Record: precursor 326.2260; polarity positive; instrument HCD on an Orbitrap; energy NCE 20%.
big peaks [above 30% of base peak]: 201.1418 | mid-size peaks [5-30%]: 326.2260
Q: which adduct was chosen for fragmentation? [M+H]+
What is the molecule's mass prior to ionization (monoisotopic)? 325.2188
Molecular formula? C17H31N3OS
Which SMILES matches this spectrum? O=C(NC1CCCCC1)N1CCCN(C2CCSCC2)CC1
Proper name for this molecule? N-cyclohexyl-4-(thian-4-yl)-1,4-diazepane-1-carboxamide
